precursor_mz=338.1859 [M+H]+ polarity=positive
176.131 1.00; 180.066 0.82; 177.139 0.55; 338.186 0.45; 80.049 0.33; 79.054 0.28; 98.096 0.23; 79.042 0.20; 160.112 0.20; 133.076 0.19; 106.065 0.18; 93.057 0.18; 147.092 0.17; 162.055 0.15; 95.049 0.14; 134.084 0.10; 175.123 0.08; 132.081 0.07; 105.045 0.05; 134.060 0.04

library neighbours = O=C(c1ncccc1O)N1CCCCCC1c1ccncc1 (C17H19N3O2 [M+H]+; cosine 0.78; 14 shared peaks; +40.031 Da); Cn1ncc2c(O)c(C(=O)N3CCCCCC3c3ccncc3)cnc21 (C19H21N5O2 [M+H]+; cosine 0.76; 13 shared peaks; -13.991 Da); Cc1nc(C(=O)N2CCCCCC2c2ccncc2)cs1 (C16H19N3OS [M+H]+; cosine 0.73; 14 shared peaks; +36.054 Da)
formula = C20H23N3O2
fragments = 177.139 C11H17N2+, 176.131 C11H16N2+, 160.112 C11H14N+, 133.076 C8H9N2+, 98.096 C6H12N+, 80.049 C5H6N+, 79.054 C6H7+, 79.042 C5H5N+
rdbe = 11
groups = amide; pyridine
smiles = O=C(c1ccc(C2CC2)[nH]c1=O)N1CCCCCC1c1ccncc1
instrument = Orbitrap ID-X, MSn scans merged into one pseudo-MS2
collision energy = stepped or merged NCE 20/30/40/60
